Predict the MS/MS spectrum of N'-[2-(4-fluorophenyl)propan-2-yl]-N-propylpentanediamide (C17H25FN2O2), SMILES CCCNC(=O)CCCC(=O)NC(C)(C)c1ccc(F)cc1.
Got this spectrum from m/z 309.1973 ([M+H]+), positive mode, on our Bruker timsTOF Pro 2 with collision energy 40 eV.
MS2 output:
{"data": [[86.060, 0.18], [109.045, 0.59], [114.054, 0.08], [128.107, 1.00], [137.077, 0.71], [156.102, 0.45]]}
Collision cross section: 179.2
